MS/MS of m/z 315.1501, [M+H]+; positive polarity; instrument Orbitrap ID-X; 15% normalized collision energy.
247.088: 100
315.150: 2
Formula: C18H19FN2O2
Fragments: 247.088 C13H12FN2O2+
Smiles: O=C(NCc1ccc(F)cc1)c1ccnc(OC2CCCC2)c1
